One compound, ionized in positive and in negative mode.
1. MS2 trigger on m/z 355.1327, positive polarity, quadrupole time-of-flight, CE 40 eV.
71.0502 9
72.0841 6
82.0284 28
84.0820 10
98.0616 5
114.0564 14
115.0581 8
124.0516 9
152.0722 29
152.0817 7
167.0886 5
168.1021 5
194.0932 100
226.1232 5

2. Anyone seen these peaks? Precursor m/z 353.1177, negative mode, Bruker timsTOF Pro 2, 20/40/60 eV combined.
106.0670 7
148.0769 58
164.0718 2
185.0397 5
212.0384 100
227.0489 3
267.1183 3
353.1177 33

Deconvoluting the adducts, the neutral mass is 354.1254 from 355.1327 as [M+H]+; 354.1250 from 353.1177 as [M-H]-.
Which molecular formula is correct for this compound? C16H22N2O5S
Product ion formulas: from the [M-H]- precursor, 212.0384 C9H10NO3S-, 148.0769 C9H10NO-, 106.0670 C7H8N-
Structure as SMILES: CCC1(C(=O)O)CCCN1S(=O)(=O)c1ccc(C)c(NC(C)=O)c1
Known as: 1-(3-acetamido-4-methylbenzenesulfonyl)-2-ethylpyrrolidine-2-carboxylic acid
